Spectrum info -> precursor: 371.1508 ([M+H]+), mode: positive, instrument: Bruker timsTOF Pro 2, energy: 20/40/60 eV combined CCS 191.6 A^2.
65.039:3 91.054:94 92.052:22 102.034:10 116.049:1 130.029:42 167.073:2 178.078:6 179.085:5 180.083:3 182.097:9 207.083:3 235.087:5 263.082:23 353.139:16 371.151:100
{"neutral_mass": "370.1430", "candidate_formulas": "C22H18N4O2 (+1.5 ppm), C16H25F3O4S (+2.6 ppm), C16H20F2N4O4 (-4.7 ppm), C16H31ClO3S2 (+8.7 ppm), C22H23FO2S (+8.8 ppm); 91 CHNOPSFCl formulas within 10 ppm", "formula": "C22H18N4O2", "smiles": "O=C(NCc1ccccn1)c1nn(Cc2ccccc2)c(=O)c2ccccc12", "name": "3-benzyl-4-oxo-N-[(pyridin-2-yl)methyl]-3,4-dihydrophthalazine-1-carboxamide"}
